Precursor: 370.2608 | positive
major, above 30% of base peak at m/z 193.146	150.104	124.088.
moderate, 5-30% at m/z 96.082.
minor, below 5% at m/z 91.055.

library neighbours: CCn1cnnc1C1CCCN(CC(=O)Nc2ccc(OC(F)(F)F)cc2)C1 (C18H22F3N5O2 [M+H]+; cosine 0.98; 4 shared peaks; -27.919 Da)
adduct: [M+H]+
neutral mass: 369.2529
formula: C21H31N5O
diagnostic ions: 91.055 = benzyl/tropylium
smiles: CCn1cnnc1C1CCCN(CC(=O)N(Cc2ccccc2)C(C)C)C1
name: N-benzyl-2-[3-(4-ethyl-4H-1,2,4-triazol-3-yl)piperidin-1-yl]-N-(propan-2-yl)acetamide
instrument: Bruker timsTOF Pro 2
collision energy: 40 eV
ccs: 195.0
